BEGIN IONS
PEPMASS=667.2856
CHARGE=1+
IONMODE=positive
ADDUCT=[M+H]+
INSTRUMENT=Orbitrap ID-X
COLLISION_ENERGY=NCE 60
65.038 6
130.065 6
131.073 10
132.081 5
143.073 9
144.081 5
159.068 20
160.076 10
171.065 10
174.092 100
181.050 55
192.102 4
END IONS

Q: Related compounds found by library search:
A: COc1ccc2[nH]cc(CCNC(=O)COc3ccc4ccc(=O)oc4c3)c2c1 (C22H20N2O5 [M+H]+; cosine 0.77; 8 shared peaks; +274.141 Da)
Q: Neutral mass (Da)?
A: 666.2789
Q: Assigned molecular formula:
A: C35H42N2O11
Q: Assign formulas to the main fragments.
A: 181.050 C9H9O4+; 174.092 C11H12NO+; 171.065 C8H11O4+; 160.076 C10H10NO+; 159.068 C10H9NO+
Q: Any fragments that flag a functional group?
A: 130.065 = indolylmethyl (quinolinium)
Q: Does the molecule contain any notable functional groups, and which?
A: ester; methoxy; tertiary amine; benzene ring; indole; piperidine
Q: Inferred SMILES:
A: CCOC(=O)Oc1c(OC)cc(C(=O)OC2CC3CN4CCc5c([nH]c6cc(OC)ccc56)C4CC3C(C(=O)OC)C2OC)cc1OC
Q: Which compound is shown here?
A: syrosingopine
